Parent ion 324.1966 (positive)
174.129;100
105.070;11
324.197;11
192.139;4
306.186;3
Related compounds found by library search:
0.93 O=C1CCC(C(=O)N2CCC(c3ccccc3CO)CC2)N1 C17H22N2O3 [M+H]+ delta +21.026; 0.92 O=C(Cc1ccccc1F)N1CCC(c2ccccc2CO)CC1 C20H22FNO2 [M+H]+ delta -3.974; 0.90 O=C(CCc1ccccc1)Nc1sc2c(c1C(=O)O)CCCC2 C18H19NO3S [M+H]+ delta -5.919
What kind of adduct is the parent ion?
[M+H]+
Formula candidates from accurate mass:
C13H27ClFN5O (+1.6 ppm), C21H25NO2 (+2.5 ppm), C14H22FN7O (+7.2 ppm), C14H30FN3S2 (+8.7 ppm); 21 CHNOPSFCl formulas within 10 ppm
What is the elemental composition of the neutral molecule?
C21H25NO2
Main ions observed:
192.139 C12H18NO+; 174.129 C12H16N+; 105.070 C8H9+
Substructures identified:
amide; alcohol; benzene ring; piperidine
What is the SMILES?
c1ccc(C2CCN(C(=O)C(C)c3ccccc3)CC2)c(CO)c1
Compound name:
(2R)-1-{4-[2-(hydroxymethyl)phenyl]piperidin-1-yl}-2-phenylpropan-1-one
Instrument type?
Bruker timsTOF Pro 2
Collision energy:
20 eV
CCS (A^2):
182.9
